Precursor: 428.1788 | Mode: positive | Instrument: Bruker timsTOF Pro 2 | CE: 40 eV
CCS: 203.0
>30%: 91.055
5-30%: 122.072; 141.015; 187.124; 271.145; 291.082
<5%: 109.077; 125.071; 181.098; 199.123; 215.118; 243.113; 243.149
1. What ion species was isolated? [M+H]+
2. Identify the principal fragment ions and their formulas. 271.145 C16H19N2O2+; 199.123 C13H15N2+; 181.098 C9H13N2O2+; 141.015 C7H3F2O+
3. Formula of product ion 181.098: C9H13N2O2+
4. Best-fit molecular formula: C23H23F2N3O3
5. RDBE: 13
6. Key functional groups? ester, amide, benzene ring, pyrazole, aryl fluoride
7. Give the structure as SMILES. CCOC(=O)C(NC(=O)c1ccc(F)cc1F)c1c(C)nn(Cc2ccccc2)c1C
